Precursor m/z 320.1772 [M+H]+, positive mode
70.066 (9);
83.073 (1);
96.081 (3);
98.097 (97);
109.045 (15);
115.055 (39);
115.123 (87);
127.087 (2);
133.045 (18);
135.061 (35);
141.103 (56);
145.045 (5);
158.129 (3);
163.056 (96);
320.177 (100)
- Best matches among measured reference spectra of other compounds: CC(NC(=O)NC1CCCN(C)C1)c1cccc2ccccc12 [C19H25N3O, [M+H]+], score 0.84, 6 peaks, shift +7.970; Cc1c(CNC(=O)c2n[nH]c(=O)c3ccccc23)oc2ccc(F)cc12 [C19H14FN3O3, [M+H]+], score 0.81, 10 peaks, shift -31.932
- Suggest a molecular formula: C17H22FN3O2
- Peak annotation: 163.056 C10H8FO+; 141.103 C7H13N2O+; 115.123 C6H15N2+; 115.055 C9H7+; 98.097 C6H12N+
- Structure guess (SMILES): CC(NC(=O)NC1CCN(C)CC1)c1cc2cc(F)ccc2o1
- Instrument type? Bruker timsTOF Pro 2
- Energy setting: 20/40/60 eV combined
- CCS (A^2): 178.5
